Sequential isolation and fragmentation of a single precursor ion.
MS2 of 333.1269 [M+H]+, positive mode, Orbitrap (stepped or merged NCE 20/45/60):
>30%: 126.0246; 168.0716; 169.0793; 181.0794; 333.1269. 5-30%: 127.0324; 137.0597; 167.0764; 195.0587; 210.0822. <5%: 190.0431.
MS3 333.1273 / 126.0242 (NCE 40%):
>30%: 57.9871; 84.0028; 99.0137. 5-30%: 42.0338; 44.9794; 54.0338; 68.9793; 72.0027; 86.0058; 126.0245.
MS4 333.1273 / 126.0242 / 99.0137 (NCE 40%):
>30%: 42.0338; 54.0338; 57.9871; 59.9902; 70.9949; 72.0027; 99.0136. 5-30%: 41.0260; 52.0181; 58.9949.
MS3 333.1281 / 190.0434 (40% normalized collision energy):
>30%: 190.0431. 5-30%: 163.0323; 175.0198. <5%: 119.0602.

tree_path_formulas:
C17H21N2O3S+, minus C12H15O3 gives C5H6N2S+, minus CHN gives C4H5NS+
What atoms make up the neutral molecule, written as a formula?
C17H20N2O3S
Structural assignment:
COc1ccc(OCC(=O)Nc2nc3c(s2)CC(C)CC3)cc1
